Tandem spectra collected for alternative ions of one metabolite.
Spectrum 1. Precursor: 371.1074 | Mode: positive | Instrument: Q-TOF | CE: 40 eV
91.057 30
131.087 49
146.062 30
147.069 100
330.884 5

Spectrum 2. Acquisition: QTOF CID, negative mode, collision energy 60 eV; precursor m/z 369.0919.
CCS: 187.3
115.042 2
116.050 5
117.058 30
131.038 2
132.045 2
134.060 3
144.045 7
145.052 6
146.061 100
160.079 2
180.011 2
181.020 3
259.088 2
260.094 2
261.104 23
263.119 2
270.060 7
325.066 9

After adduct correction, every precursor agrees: 370.1001 from 371.1074 as [M+H]+; 370.0992 from 369.0919 as [M-H]-.
Formula: C19H18N2O4S
Fragments: from the [M-H]- precursor, 325.066 C17H13N2O3S-; 270.060 C15H12NO2S-; 146.061 C9H8NO-; 144.045 C9H6NO-; 116.050 C8H6N-
Smiles: CC(=O)N1CCc2ccc(S(=O)(=O)Nc3ccc4occ(C)c4c3)cc21
